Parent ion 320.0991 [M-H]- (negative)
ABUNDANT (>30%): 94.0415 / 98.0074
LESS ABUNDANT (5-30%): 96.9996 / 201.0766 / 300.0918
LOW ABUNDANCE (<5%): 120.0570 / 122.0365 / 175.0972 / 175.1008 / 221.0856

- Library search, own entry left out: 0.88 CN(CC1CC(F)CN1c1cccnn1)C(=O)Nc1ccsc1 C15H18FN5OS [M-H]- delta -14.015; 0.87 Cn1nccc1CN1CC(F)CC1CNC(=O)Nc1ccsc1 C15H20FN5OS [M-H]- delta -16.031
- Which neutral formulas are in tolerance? C14H16FN5OS (+1.3 ppm), C13H20FNO5S (+5.5 ppm), C19H16ClN3 (+9.7 ppm); 51 CHNOPSFCl formulas within 10 ppm
- Which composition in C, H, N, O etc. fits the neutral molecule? C14H16FN5OS
- What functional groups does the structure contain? urea; pyrrolidine; thiophene
- SMILES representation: O=C(NCC1CC(F)CN1c1cccnn1)Nc1ccsc1
- Instrument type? Bruker timsTOF Pro 2
- Energy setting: stepped 20/40/60 eV
- CCS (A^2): 175.0
